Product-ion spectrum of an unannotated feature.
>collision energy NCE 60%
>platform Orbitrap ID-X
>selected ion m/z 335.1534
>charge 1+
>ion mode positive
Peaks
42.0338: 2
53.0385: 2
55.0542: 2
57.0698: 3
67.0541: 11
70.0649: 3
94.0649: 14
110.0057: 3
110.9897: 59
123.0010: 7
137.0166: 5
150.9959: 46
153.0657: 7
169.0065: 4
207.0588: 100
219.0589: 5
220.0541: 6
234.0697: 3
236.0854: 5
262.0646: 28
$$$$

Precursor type [M+H]+; M(neutral) = 335.1534 - 1.0073 = 334.1461 Da.
Entry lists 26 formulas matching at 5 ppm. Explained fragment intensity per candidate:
C16H22N4O2S -0.7 ppm, 100%
C10H21F3N4O5 -0.8 ppm, 64%
C11H23ClN8S +1.9 ppm, 54%
C11H25F2N2O5P -2.4 ppm, 50%
C9H19FN10OS +3.9 ppm, 86%
Result: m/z 262.0646 explained (C12H12N3O2S+, C16H22N4O2S); not explained (C9H19FN10OS).
Consensus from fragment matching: C16H22N4O2S (-0.7 ppm error, RDBE 8).
Formulas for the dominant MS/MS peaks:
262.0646 C12H12N3O2S+, loss of C4H11N
207.0588 C10H11N2OS+, loss of C6H12N2O
150.9959 C6H3N2OS+, loss of C10H20N2O
94.0649 C6H8N+, loss of C10H15N3O2S
67.0541 C5H7+, loss of C11H16N4O2S
The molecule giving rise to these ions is c1(-c2ccsc2)nnc(C2CCCN(C(=O)NC(C)(C)C)C2)o1 (C16H22N4O2S).
